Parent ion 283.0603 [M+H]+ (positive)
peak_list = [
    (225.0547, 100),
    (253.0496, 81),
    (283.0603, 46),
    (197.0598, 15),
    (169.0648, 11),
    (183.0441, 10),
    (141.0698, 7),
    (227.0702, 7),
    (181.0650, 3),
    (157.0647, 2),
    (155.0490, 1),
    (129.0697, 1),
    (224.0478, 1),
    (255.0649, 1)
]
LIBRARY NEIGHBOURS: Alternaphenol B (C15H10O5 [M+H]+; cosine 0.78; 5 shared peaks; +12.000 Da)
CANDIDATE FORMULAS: C16H10O5 (+0.7 ppm), C9H16ClN2O4P (-2.1 ppm), C9H7F5N4O (-3.5 ppm); 23 CHNOPSFCl formulas within 5 ppm
FORMULA: C16H10O5
FRAGMENTS: 253.0496 C15H9O4+; 227.0702 C14H11O3+; 225.0547 C14H9O3+
RDBE: 12
CLASS: Phenylpropanoids and polyketides > Isoflavonoids
NP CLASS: Shikimates and Phenylpropanoids > Isoflavonoids > Isoflavones
SMILES: O=c1c(-c2ccc3c(c2)OCO3)coc2cc(O)ccc12
NAME: Pseudobaptigenin
REPORTED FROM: Trifolium pratense, Spatholobus suberectus, Dalbergia spruceana, Dalbergia frutescens
INSTRUMENT: Orbitrap ID-X
COLLISION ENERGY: 45% (normalized)
